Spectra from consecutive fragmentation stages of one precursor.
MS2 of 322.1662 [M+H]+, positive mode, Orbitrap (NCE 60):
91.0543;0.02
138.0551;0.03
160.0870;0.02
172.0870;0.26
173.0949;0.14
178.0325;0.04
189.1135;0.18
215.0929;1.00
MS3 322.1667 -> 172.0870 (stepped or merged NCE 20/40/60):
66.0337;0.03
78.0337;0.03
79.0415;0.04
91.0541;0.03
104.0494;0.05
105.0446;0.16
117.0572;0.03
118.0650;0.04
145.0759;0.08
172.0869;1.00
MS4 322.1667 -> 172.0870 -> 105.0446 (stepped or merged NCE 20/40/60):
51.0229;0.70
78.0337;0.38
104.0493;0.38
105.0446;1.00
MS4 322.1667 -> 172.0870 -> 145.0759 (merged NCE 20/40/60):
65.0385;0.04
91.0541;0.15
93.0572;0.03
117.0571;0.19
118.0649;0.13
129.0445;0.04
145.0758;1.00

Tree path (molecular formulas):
C18H20N5O+ -(C8H10N2O)-> C10H10N3+ -(C4H5N)-> C6H5N2+
C18H20N5O+ -(C8H10N2O)-> C10H10N3+ -(CHN)-> C9H9N2+
formula	C18H19N5O
smiles	c1cnccc1-c1cc(CNC(=O)Nc2ccccc2C)n(C)n1
